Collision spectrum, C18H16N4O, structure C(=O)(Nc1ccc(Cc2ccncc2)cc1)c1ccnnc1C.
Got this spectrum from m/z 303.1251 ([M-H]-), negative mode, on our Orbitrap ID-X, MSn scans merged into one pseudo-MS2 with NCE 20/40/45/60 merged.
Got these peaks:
ms2 = [(41.9983, 2, "CNO-"), (65.0394, 5), (93.0456, 81, "C5H5N2-"), (207.0563, 2, "C13H7N2O-"), (209.0721, 18, "C13H9N2O-"), (303.1250, 100, "C18H15N4O-")]
